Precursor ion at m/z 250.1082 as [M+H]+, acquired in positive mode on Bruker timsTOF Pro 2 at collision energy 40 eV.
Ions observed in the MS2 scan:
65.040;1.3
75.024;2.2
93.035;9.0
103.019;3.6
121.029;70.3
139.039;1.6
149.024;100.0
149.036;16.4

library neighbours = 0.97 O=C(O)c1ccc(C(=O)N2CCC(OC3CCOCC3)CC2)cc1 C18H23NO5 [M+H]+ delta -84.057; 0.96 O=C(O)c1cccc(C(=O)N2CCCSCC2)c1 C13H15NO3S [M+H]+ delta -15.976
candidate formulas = C10H16FNO5 (-1.3 ppm), C13H15NO4 (+3.3 ppm), C11H20FNS2 (-4.8 ppm), C8H16ClN5O2 (+6.7 ppm), C7H16N5O3P (+7.4 ppm); 11 CHNOPSFCl formulas within 10 ppm
formula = C13H15NO4
fragments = 149.024 C8H5O3+, 121.029 C7H5O2+, 103.019 C7H3O+, 93.035 C6H5O+
smiles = CC1CN(C(=O)c2ccc(C(=O)O)cc2)CCO1
name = 4-(2-methylmorpholine-4-carbonyl)benzoic acid
